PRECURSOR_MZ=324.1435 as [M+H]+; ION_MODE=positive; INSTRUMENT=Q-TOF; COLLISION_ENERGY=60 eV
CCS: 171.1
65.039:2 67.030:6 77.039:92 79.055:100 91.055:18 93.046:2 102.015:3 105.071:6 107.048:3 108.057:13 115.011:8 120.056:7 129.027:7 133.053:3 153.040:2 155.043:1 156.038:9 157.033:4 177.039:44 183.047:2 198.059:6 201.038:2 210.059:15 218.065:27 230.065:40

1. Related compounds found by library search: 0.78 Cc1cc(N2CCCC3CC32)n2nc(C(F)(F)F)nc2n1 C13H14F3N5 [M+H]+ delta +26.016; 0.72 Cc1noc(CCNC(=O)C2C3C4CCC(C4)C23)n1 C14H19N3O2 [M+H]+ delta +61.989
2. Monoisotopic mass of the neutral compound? 323.1358
3. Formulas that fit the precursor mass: C10H22N5O5P (+1.1 ppm), C15H16F3N5 (+1.4 ppm), C14H21ClF3N3 (-4.3 ppm); 37 CHNOPSFCl formulas within 10 ppm
4. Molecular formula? C15H16F3N5
5. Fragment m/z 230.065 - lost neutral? C7H10
6. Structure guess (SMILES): Cc1cc(N2CC3C4CCC(C4)C32)n2nc(C(F)(F)F)nc2n1
7. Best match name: 3-[5-methyl-2-(trifluoromethyl)-[1,2,4]triazolo[1,5-a]pyrimidin-7-yl]-3-azatricyclo[4.2.1.0,2,5]nonane
